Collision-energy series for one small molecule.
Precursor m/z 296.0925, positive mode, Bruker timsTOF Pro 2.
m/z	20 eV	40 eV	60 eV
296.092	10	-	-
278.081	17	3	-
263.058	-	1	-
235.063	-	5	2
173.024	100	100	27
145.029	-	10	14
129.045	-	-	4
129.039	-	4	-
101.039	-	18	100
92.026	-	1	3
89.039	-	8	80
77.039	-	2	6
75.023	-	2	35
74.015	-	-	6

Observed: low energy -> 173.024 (C10H5O3+) base peak; high energy -> 101.039 (C8H5+) base peak.
adduct: [M+H]+
fragments: 278.081 C17H12NO3+; 173.024 C10H5O3+; 145.029 C9H5O2+; 101.039 C8H5+; 89.039 C7H5+; 75.023 C6H3+
formula: C17H13NO4
name: N-(3-methoxyphenyl)-2-oxo-2H-chromene-3-carboxamide
smiles: COc1cccc(NC(=O)c2cc3ccccc3oc2=O)c1
